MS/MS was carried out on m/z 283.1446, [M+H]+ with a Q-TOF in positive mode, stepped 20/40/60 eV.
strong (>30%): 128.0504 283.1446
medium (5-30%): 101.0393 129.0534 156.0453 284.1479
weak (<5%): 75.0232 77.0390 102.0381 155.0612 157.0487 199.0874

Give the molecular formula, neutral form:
C17H18N2O2
Give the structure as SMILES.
c1cccc2c(C(=O)N3CCOC4CCCC43)nccc12
